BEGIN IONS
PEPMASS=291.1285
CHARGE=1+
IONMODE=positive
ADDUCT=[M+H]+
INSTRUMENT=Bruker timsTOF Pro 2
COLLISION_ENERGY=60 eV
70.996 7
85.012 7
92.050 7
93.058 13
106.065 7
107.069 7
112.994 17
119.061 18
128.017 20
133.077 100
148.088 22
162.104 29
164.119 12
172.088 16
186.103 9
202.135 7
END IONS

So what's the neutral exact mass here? 290.1201
What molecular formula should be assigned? C14H18N4OS
Elemental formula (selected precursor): C14H19N4OS+
What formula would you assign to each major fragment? 162.104 C9H12N3+; 148.088 C8H10N3+; 133.077 C8H9N2+
SMILES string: COc1cc(CN(C)c2cc(C)nc(C3CC3)n2)sn1
